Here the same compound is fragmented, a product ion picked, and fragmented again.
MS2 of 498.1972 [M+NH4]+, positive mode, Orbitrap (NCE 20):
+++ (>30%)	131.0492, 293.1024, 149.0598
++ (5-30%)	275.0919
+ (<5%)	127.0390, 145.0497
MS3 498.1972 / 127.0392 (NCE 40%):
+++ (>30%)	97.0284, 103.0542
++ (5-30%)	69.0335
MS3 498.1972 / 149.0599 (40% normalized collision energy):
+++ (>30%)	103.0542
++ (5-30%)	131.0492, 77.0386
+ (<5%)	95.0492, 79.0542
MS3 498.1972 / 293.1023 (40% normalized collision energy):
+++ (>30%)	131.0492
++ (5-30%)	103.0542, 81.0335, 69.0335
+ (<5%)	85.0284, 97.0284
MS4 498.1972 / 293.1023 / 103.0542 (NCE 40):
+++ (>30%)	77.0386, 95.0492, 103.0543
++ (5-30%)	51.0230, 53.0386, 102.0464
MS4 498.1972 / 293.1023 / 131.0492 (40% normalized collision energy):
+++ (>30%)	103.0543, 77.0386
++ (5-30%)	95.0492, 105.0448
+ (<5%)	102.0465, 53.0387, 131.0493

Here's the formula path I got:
C23H32NO11+, minus C17H25NO8 gives C6H7O3+
C23H32NO11+, minus C14H23NO9 gives C9H9O2+
C23H32NO11+, minus C8H15NO5 gives C15H17O6+, minus C7H10O6 gives C8H7+
C23H32NO11+, minus C8H15NO5 gives C15H17O6+, minus C6H10O5 gives C9H7O+
1. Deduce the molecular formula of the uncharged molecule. C23H28O11
2. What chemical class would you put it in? Fatty acyl glycosides
3. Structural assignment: c1cccc(C=CC(=O)OCC2OC(OC3CC(C(=O)OC)=CC(O)C3O)C(O)C(O)C2O)c1
